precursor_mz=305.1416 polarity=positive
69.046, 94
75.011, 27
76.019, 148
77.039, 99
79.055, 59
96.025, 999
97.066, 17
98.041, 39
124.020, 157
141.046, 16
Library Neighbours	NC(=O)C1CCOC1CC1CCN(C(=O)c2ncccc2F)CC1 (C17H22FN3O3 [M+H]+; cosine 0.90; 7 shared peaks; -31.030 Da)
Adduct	[M+H]+
Formula	C15H17FN4O2
Smiles	O=C(NC1CC(Cn2ccnc2)CC1O)c1cncc(F)c1
Instrument	Bruker timsTOF Pro 2
Collision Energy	60 eV
Ccs	176.4
